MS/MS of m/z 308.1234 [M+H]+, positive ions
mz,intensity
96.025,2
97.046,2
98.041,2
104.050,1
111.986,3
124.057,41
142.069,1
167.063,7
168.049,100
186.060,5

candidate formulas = C15H18FN3OS (+2.2 ppm), C7H14F5N7O (-6.1 ppm), C9H21Cl2F2N5 (+6.2 ppm), C16H19FNO2P (+7.7 ppm); 37 CHNOPSFCl formulas within 10 ppm
formula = C15H18FN3OS
groups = amide, pyridine, thiazole, aryl fluoride
smiles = c1sc(C(C)(C)C)nc1C(=O)NC(C)c1cncc(F)c1
instrument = Bruker timsTOF Pro 2
collision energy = 40 eV
ccs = 180.5
